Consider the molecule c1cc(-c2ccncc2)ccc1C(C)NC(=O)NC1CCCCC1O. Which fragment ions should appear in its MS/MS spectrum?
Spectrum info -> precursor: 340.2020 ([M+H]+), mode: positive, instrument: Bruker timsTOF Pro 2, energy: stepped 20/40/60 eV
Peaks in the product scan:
155.074:27[C11H9N+] 181.077:8[C12H9N2+] 182.095:32 183.097:17 184.101:12[C12H12N2+] 199.124:7[C13H15N2+] 210.080:3[C13H10N2O+] 225.104:90[C14H13N2O+] 340.204:100[C20H26N3O2+]
